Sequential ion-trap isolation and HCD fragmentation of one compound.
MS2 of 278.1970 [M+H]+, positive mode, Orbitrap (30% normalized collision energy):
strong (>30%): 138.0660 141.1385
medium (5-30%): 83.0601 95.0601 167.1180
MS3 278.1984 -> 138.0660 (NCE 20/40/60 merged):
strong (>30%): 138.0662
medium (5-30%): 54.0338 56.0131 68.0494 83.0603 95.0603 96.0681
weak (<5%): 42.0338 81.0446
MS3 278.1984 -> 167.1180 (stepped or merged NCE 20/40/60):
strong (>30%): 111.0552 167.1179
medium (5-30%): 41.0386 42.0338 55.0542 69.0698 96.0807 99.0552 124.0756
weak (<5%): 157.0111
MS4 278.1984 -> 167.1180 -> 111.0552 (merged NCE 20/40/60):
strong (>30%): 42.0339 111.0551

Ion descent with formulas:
C14H24N5O+ -(C8H16N2)-> C6H8N3O+
C14H24N5O+ -(C5H9N3)-> C9H15N2O+ -(C4H8)-> C5H7N2O+
Formula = C14H23N5O
Smiles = CN1CC2CCCN(C(=O)NCc3cncn3C)C2C1
Name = (4aS,7aS)-6-methyl-N-[(1-methyl-1H-imidazol-5-yl)methyl]-octahydro-1H-pyrrolo[3,4-b]pyridine-1-carboxamide
